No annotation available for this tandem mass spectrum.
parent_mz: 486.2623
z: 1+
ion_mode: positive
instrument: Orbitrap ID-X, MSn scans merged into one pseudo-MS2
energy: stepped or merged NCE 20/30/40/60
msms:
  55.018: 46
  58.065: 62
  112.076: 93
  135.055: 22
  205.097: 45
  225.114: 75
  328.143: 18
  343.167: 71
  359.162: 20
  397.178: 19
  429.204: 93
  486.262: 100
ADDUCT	[M+H]+
FORMULA	C27H31N7O2
GROUPS	amide, methoxy, secondary amine, aniline nitrogen, benzene ring, indole, pyrimidine
SMILES	C=CC(=O)Nc1cc(Nc2nccc(-c3cn(C)c4ccccc34)n2)c(OC)cc1N(C)CCNC
